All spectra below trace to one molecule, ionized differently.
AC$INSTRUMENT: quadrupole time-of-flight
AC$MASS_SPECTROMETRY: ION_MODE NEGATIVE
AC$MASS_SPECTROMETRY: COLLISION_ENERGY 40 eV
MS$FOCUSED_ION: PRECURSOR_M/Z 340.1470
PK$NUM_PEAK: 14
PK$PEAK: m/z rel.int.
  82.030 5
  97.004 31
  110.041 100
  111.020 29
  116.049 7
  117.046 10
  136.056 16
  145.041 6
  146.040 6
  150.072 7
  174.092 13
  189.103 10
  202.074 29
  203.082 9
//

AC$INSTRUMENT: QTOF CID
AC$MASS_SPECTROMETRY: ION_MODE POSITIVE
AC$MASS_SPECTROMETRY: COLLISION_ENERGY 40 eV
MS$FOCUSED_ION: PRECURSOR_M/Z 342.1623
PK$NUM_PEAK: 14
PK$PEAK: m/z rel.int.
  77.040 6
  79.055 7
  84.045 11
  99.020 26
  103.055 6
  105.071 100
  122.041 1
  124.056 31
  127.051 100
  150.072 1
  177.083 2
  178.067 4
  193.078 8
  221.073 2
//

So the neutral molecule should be 341.1543 from 340.1470 as [M-H]-, 341.1550 from 342.1623 as [M+H]+.
Molecular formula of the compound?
C19H20FN3O2
MS2 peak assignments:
from the [M-H]- precursor, 202.074 C11H10N2O2-; 136.056 C8H7FN-; 111.020 C4H3N2O2-; 110.041 C6H5FN-; 97.004 C3HN2O2-
Molecular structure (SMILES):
c1cccc(C(C)NC(=O)NC2CCN(c3ccccc3F)C2=O)c1
